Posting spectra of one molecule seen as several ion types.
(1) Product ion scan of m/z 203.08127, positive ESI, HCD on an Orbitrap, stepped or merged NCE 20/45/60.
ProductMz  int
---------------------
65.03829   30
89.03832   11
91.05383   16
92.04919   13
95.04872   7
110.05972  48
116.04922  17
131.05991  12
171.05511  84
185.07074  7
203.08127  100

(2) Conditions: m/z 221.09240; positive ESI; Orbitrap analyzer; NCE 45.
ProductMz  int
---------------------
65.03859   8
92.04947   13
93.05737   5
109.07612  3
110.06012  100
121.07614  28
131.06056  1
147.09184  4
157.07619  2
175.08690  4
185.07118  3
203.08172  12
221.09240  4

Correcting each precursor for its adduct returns 220.0846 from 203.08127 as [M+H-H2O]+; 220.0851 from 221.09240 as [M+H]+.
formula	C11H12N2O3
fragments	from the [M+H-H2O]+ precursor, 171.05511 C10H7N2O+, 131.05991 C8H7N2+, 116.04922 C8H6N+, 110.05972 C6H8NO+, 92.04919 C6H6N+
smiles	O=C(O)C1CC(=O)N(Cc2ccccn2)C1
